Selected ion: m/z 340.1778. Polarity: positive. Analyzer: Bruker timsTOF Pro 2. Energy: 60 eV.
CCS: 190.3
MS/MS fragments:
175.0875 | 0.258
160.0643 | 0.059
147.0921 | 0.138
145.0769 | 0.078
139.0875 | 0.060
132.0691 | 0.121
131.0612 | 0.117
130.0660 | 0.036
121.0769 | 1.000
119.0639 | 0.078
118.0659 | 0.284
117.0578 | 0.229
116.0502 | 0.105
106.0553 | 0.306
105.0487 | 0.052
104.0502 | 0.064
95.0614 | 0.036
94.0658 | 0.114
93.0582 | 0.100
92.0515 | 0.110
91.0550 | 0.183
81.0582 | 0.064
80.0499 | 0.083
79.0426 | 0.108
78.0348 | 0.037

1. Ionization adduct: [M+H]+
2. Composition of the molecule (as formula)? C18H21N5O2
3. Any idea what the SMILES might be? CN(C)c1ccnc(C(=O)NC2CC(=O)N(C)C2c2cccnc2)c1
